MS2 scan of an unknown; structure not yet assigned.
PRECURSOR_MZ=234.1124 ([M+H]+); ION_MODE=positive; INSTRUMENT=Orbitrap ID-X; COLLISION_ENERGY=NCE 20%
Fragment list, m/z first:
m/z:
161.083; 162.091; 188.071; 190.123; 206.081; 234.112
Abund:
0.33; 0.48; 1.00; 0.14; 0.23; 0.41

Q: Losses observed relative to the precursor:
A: C2H4 (ethylene) to 206.081, CO2 (carbon dioxide) to 190.123, C2H6O (ethanol) to 188.071
Q: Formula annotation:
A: C13H15NO3
Q: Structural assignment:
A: O(CC)C(=O)c1c(C)n(C)c2ccc(O)cc12
Q: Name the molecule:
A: Mecarbinate
